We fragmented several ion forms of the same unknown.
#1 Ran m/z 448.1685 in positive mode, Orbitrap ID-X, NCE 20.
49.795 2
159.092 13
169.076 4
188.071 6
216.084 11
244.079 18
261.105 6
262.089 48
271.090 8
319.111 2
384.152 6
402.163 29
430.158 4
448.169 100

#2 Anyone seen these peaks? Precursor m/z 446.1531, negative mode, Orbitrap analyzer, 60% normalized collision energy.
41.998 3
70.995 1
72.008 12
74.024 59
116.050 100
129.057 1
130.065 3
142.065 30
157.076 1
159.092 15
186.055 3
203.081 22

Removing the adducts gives 447.1612 from 448.1685 as [M+H]+; 447.1604 from 446.1531 as [M-H]-.
1. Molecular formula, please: C25H25N3O3S
2. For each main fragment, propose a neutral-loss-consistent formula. from the [M-H]- precursor, 203.081 C11H11N2O2-, 159.092 C10H11N2-, 116.050 C8H6N-, 74.024 C2H4NO2-, 72.008 C2H2NO2-
3. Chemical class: Organic acids and derivatives / Carboxylic acids and derivatives
4. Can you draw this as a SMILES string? CC(C)c1ccc(-c2nc(CC(=O)NC(Cc3c[nH]c4ccccc34)C(=O)O)cs2)cc1
